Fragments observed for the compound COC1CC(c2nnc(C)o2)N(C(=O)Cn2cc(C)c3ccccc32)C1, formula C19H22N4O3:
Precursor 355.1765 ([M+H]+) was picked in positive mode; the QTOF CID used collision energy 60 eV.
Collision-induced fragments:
144.0813 100.0 C10H10N+ / 143.0736 19.6 C10H9N+ / 142.0658 2.4 C10H8N+ / 128.0514 9.2 C9H6N+ / 127.0546 6.1 C10H7+ / 117.0700 4.9 / 115.0546 9.7 C9H7+ / 103.0547 3.2 / 91.0548 4.8 / 77.0385 2.9 C6H5+
